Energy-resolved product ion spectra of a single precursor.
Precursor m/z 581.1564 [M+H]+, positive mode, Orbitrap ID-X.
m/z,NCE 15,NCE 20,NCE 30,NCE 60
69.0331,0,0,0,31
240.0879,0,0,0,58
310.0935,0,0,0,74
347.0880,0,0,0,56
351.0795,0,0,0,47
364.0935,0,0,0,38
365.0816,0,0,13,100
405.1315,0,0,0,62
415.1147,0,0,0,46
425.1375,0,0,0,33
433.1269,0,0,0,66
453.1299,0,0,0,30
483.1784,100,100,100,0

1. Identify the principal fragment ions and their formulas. 483.1784 C23H24FN6O5+, 69.0331 C4H5O+
2. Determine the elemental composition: C23H26FN6O9P
3. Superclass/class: Benzenoids > Benzene and substituted derivatives > Aniline and substituted anilines
4. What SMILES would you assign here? COc1cc(Nc2ncc(F)c(Nc3ccc4c(n3)N(COP(=O)(O)O)C(=O)C(C)(C)O4)n2)cc(OC)c1OC
5. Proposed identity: Fostamatinib
